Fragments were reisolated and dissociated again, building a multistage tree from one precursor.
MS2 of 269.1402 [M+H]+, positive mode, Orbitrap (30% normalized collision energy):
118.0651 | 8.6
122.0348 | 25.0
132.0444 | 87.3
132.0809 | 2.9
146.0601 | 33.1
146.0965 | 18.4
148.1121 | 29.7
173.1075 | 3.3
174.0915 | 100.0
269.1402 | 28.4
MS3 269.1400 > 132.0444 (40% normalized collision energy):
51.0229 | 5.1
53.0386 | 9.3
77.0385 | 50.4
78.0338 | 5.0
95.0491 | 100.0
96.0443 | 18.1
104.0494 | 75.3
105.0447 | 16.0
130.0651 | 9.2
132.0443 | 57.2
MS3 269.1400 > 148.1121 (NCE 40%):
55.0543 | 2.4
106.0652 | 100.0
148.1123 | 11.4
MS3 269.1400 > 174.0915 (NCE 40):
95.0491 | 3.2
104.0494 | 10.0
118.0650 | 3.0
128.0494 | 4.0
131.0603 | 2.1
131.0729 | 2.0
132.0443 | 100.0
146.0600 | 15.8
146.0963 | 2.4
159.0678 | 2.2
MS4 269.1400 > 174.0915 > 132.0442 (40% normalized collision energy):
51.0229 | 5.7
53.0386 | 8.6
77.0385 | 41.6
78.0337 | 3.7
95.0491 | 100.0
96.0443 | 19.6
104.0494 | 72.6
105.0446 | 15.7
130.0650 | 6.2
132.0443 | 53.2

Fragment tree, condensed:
C15H17N4O+ -(C7H11N3)-> C8H6NO+
C15H17N4O+ -(C5H3N3O)-> C10H14N+
C15H17N4O+ -(C4H5N3)-> C11H12NO+ -(C3H6)-> C8H6NO+
formula	C15H16N4O
smiles	O=C(Nc1cccnn1)N1CCCCc2ccccc21
